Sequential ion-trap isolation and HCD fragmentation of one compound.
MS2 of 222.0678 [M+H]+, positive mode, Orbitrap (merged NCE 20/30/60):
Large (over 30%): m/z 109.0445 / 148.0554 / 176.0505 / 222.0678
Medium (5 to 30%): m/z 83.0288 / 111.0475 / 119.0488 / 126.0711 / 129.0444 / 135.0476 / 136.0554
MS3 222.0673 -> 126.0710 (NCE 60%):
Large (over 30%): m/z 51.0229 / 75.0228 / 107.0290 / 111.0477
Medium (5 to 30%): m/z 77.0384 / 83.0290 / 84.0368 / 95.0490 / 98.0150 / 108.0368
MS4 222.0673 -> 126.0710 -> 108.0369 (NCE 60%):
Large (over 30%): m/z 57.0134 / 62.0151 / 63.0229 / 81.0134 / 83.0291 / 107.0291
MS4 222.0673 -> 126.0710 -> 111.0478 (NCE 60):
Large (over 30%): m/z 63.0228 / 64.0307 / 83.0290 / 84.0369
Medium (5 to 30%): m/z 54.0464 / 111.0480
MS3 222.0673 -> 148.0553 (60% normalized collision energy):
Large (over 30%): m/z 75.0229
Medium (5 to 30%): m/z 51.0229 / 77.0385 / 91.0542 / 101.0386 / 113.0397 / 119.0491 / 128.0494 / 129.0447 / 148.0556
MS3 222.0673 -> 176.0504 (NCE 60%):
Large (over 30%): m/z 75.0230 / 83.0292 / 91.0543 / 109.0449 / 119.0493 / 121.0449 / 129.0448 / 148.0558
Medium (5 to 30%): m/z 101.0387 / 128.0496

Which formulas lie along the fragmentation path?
C10H9FN3O2+ -(H2N2O)-> C10H7FNO+
1. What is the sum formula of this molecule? C10H8FN3O2
2. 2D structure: Cc1cc(F)cc(-n2cc(C(=O)O)nn2)c1
